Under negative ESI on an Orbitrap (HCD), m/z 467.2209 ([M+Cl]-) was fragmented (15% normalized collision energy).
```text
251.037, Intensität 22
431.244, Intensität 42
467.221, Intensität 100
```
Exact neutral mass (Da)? 432.2525
Identify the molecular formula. C26H32N4O2
Write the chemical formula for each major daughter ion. 431.244 C26H31N4O2-
Proposed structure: Cc1cc(C)cc(NC(=O)CN2CCC(C(=O)NCCc3c[nH]c4ccccc34)CC2)c1
